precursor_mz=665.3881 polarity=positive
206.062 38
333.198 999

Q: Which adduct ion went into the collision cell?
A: [2M+H]+
Q: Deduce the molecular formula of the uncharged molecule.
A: C19H25FN2O2
Q: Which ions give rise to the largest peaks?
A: 206.062 C11H9FNO2+
Q: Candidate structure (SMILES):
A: CCC1CCCCCN1C(=O)c1cc(N2CCCC2=O)ccc1F
Q: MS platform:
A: Bruker timsTOF Pro 2
Q: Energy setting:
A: 40 eV
Q: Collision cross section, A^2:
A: 245.4
